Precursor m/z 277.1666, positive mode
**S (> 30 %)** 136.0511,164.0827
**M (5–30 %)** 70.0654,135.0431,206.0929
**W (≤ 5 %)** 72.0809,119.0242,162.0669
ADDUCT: [M+H]+
FORMULA: C14H20N4O2
PRECURSOR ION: C14H21N4O2+
FRAGMENTS: 206.0929 C10H12N3O2+, 164.0827 C8H10N3O+, 136.0511 C6H6N3O+, 72.0809 C4H10N+, 70.0654 C4H8N+
SMILES: c1cc(NC(=O)N2CCCC2)cnc1N(CC)C(C)=O
INSTRUMENT: Bruker timsTOF Pro 2
COLLISION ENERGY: 40 eV
CCS: 167.4
